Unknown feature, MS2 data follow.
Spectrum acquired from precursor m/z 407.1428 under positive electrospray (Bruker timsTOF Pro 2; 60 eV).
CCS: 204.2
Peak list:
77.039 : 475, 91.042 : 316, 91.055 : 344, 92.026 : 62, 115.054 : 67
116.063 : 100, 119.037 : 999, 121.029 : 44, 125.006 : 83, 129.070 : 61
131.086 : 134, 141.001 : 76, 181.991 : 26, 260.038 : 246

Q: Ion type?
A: [M+H]+
Q: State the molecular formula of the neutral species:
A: C23H22N2O3S
Q: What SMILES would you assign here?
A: c1cccc(S(=O)(=O)Nc2ccc(C(=O)N3CCCC3c3ccccc3)cc2)c1
